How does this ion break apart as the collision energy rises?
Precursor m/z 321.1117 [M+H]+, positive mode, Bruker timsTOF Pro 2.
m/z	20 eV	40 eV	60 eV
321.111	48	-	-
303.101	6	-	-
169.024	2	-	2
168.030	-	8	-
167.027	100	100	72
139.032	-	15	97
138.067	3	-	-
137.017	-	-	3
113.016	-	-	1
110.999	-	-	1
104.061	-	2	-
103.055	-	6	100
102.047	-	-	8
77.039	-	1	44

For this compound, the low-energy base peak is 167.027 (C9H8ClO+) and the high-energy base peak is 103.055 (C8H7+).
Q: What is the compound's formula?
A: C15H17ClN4O2
Q: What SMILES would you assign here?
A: Cc1cc(Cl)c(C(=O)NC2CCOC2c2ncn[nH]2)cc1C
